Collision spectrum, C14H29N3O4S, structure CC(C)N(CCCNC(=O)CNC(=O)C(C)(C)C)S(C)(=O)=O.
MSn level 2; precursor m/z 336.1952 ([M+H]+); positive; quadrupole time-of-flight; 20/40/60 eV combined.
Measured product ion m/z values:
m/z 336.1948 intensidad 0.062
m/z 197.1126 intensidad 0.055
m/z 195.1167 intensidad 1.000
m/z 178.0902 intensidad 0.094
m/z 153.0699 intensidad 0.157
m/z 150.0593 intensidad 0.096
m/z 142.0868 intensidad 0.054
m/z 136.0435 intensidad 0.148
m/z 114.0919 intensidad 0.030
m/z 108.0121 intensidad 0.241
